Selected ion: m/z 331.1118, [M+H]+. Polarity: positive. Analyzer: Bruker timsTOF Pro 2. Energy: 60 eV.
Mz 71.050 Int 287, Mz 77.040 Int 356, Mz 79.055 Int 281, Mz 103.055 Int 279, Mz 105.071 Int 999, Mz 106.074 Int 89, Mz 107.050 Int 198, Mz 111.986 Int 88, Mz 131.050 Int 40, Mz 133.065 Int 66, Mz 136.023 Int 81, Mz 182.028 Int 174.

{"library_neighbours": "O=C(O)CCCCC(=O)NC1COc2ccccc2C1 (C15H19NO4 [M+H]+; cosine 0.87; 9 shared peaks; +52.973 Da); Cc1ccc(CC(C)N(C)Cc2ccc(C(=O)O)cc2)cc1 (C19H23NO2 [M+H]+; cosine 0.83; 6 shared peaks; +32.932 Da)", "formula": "C17H18N2O3S", "fragments": "182.028 C8H8NO2S+; 111.986 C4H2NOS+; 107.050 C7H7O+; 105.071 C8H9+; 103.055 C8H7+; 79.055 C6H7+; 77.040 C6H5+; 71.050 C4H7O+", "groups": "amide; benzene ring; thiazole", "smiles": "O=C(NC1COc2ccccc2C1)c1csc(C2CCCO2)n1"}
